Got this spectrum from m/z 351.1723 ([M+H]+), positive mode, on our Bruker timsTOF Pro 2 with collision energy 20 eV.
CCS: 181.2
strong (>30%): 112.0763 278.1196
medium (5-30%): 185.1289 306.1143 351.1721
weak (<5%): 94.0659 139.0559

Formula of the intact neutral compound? C18H23FN2O4
Common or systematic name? (3aS,6aS)-4-[2-(3-fluoro-4-methoxyphenyl)acetyl]-N,N-dimethyl-hexahydro-2H-furo[3,2-b]pyrrole-5-carboxamide
Structure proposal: COc1ccc(CC(=O)N2C(C(=O)N(C)C)CC3OCCC32)cc1F
